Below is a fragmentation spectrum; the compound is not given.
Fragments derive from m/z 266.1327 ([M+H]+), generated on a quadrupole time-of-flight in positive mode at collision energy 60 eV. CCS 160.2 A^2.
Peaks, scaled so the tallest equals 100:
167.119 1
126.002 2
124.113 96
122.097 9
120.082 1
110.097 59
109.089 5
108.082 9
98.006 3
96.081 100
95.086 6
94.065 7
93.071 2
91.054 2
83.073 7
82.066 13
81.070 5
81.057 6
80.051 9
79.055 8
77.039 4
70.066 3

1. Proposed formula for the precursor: C13H20N3OS+
2. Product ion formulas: 124.113 C8H14N+; 110.097 C7H12N+; 96.081 C6H10N+
3. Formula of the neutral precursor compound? C13H19N3OS
4. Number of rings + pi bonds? 6
5. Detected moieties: amide, tertiary amine, pyrrolidine
6. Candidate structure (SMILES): Cc1cc(C(=O)NCC23CCCN2CCC3)ns1
